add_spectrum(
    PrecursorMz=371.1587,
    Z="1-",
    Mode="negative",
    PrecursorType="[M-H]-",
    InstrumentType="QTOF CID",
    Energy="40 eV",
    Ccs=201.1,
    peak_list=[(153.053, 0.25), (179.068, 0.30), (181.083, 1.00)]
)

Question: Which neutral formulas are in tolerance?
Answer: C16H34ClO3PS (+1.3 ppm), C21H22F2N2O2 (+2.8 ppm), C13H27ClF2N6S (-4.0 ppm), C19H21F5N2 (+9.4 ppm); 80 CHNOPSFCl formulas within 10 ppm
Question: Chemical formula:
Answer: C21H22F2N2O2
Question: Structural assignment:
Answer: CC(=O)Nc1ccc(CNC(=O)C2(c3cc(F)cc(F)c3)CCCC2)cc1
